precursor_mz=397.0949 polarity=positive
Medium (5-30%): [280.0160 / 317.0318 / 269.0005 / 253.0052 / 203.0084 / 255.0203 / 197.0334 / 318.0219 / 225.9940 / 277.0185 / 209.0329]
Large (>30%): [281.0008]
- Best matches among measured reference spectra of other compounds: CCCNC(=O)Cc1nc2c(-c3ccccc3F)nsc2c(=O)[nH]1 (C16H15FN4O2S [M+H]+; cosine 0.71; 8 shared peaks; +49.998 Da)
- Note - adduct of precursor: [M+H]+
- Molecular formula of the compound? C17H15F3N4O2S
- Formula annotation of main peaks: 281.0008 C12H4F3N2OS+; 280.0160 C12H5F3N3S+
- how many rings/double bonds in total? 11
- Functional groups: amide, benzene ring, pyrimidine, trifluoromethyl
- Proposed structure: CC(C)NC(=O)Cc1nc2c(-c3cccc(C(F)(F)F)c3)nsc2c(=O)[nH]1
- Instrument: Bruker timsTOF Pro 2
- Collision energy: 60 eV
- CCS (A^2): 187.4
